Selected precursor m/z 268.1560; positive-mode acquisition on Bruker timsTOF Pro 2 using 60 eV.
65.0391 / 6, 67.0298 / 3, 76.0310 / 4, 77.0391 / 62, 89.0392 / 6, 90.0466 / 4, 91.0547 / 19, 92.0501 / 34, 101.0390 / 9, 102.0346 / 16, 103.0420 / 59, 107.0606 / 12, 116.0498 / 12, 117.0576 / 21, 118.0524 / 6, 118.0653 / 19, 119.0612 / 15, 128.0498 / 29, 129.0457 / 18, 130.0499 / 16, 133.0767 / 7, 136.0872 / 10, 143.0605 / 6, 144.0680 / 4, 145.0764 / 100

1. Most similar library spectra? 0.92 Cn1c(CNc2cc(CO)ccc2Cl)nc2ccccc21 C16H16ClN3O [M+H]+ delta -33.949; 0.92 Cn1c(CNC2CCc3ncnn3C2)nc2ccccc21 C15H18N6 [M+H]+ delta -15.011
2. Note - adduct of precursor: [M+H]+
3. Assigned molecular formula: C15H17N5
4. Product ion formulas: 145.0764 C9H9N2+; 129.0457 C8H5N2+; 128.0498 C9H6N+; 119.0612 C7H7N2+; 107.0606 C6H7N2+; 102.0346 C7H4N+; 92.0501 C6H6N+; 77.0391 C6H5+
5. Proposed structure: Cc1cc(C)nc(NCc2nc3ccccc3n2C)n1
